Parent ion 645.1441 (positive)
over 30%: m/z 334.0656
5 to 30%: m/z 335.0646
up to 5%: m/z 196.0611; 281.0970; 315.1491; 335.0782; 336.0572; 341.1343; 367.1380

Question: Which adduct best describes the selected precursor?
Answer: [2M+Na]+
Question: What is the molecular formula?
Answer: C13H17N3O2S2
Question: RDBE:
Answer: 7
Question: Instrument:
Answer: Bruker timsTOF Pro 2
Question: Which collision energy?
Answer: 20/40/60 eV combined
Question: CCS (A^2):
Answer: 239.3
